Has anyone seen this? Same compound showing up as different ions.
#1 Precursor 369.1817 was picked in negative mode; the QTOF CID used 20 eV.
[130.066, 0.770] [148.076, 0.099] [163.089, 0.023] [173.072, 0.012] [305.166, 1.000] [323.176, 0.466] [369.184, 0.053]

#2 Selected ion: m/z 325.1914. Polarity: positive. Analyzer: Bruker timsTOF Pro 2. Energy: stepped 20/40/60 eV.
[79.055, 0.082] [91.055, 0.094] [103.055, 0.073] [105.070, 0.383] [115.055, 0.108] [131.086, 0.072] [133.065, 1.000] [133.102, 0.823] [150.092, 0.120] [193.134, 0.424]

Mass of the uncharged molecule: 324.1835 from 369.1817 as [M+HCOO]-; 324.1841 from 325.1914 as [M+H]+.
formula	C20H24N2O2
fragments	from the [M+H]+ precursor, 193.134 C11H17N2O+, 150.092 C9H12NO+, 133.102 C10H13+, 133.065 C9H9O+, 105.070 C8H9+
smiles	Cc1ccc(CCNC(=O)NC2c3ccccc3CC2O)c(C)c1
